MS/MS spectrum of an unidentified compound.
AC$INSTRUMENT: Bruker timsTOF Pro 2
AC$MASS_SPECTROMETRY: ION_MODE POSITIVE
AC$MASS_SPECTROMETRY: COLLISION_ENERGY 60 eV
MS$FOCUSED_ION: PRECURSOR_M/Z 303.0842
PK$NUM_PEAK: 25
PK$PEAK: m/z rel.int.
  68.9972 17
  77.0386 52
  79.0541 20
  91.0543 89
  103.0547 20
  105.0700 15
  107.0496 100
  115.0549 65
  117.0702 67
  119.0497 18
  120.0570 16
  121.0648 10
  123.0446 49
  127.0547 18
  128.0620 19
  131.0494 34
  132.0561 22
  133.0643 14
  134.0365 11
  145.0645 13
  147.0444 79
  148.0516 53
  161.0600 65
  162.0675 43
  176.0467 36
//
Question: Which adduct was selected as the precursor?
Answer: [M+H]+
Question: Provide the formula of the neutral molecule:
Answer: C14H13F3O4
Question: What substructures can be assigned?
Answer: alcohol; benzene ring; trifluoromethyl
Question: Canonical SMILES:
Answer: C(F)(F)(F)C(O)COc1ccc2c(CC)cc(=O)oc2c1
